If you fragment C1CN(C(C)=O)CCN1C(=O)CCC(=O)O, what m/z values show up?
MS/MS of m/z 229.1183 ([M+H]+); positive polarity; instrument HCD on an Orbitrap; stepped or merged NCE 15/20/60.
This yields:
| idx | ProductMz | rel_int |
| ---: | ---: | ---: |
| 1 | 42.0337 | 3 |
| 2 | 43.0177 | 5 |
| 3 | 44.0493 | 7 |
| 4 | 55.0176 | 5 |
| 5 | 70.0648 | 23 |
| 6 | 87.0914 | 9 |
| 7 | 98.0597 | 5 |
| 8 | 112.0755 | 10 |
| 9 | 113.0706 | 4 |
| 10 | 126.0547 | 6 |
| 11 | 129.1022 | 5 |
| 12 | 169.0971 | 14 |
| 13 | 211.1078 | 100 |
| 14 | 229.1187 | 5 |
